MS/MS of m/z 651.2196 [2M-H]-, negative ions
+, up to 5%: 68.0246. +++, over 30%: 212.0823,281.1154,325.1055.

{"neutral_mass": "326.1127", "formula": "C15H14N6O3", "groups": "carboxylic acid, amide, benzene ring, pyrazole", "smiles": "O=C(CCn1cncn1)Nc1cccc(-n2ccc(C(=O)O)n2)c1", "instrument": "Bruker timsTOF Pro 2", "collision_energy": "40 eV", "ccs": "278.3"}
